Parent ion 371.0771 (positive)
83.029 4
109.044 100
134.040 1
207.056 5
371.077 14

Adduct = [M+H]+
Formula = C18H12F2N4OS
Smiles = O=c1[nH]nc(SCc2cccc(F)c2)n2nc(-c3ccc(F)cc3)cc12
Instrument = Orbitrap ID-X
Collision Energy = NCE 20/30/60 merged
